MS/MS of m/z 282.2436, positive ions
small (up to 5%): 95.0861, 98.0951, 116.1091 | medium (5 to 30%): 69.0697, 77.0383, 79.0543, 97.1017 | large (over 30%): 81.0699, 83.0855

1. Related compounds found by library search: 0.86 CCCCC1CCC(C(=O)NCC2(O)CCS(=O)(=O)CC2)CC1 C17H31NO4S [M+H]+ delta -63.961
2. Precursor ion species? [M+H]+
3. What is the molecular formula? C17H31NO2
4. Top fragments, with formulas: 83.0855 C6H11+, 81.0699 C6H9+, 79.0543 C6H7+
5. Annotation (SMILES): CCCCC1CCC(C(=O)NCC2CCCOC2)CC1
6. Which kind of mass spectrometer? Bruker timsTOF Pro 2
7. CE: 60 eV
8. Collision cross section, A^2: 177.8
